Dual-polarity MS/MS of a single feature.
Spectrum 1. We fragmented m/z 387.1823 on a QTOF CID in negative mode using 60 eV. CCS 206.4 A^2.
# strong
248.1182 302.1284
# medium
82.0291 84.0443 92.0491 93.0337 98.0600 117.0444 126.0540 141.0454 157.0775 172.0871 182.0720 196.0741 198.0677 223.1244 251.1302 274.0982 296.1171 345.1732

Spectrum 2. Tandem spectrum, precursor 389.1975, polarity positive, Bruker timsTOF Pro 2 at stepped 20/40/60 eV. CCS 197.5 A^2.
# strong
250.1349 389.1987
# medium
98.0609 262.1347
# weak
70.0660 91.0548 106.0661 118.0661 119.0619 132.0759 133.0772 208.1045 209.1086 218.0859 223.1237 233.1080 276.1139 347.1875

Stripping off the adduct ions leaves 388.1896 from 387.1823 as [M-H]-; 388.1902 from 389.1975 as [M+H]+.
Question: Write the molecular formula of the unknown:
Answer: C23H24N4O2
Question: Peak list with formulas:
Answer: from the [M-H]- precursor, 345.1732 C21H21N4O-; 302.1284 C19H16N3O-; 248.1182 C16H14N3-; 182.0720 C11H8N3-; 98.0600 C5H8NO-
Question: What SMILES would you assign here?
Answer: CC(=O)N1CCC(C(=O)Nc2cc(-c3ccc(C)cc3)nn2-c2ccccc2)C1
Question: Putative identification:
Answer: 1-acetyl-N-[3-(4-methylphenyl)-1-phenyl-1H-pyrazol-5-yl]pyrrolidine-3-carboxamide
